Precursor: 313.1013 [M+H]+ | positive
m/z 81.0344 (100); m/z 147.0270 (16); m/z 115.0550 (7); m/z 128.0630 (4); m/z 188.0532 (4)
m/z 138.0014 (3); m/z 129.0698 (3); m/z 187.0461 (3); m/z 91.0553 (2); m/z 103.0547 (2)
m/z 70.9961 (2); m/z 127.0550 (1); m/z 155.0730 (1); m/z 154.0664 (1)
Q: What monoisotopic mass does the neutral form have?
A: 312.0932
Q: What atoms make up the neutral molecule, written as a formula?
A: C17H16N2O2S
Q: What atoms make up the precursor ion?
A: C17H17N2O2S+
Q: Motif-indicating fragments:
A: 91.0553 = benzyl/tropylium
Q: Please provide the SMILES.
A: O=C(Cc1nc(Cc2ccccc2)cs1)NCc1ccco1
Q: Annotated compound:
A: 2-(4-benzyl-1,3-thiazol-2-yl)-N-[(furan-2-yl)methyl]acetamide
Q: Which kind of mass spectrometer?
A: Bruker timsTOF Pro 2
Q: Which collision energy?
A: 60 eV
Q: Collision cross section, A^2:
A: 176.8
